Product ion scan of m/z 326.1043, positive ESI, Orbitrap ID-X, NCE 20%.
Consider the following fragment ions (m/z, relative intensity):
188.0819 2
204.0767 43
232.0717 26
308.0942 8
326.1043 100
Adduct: [M+H]+
Candidate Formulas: C16H12FN5O2 (-1.5 ppm), C11H21ClN3O4P (+3.7 ppm), C11H15F4N5S (-4.3 ppm), C9H17F2N7S2 (+4.7 ppm); 30 CHNOPSFCl formulas within 5 ppm
Formula: C16H12FN5O2
Fragments: 308.0942 C16H11FN5O+
Name: Auglurant
Smiles: Cc1cc(Oc2cncnc2)cc(C(=O)Nc2ccc(F)cn2)n1
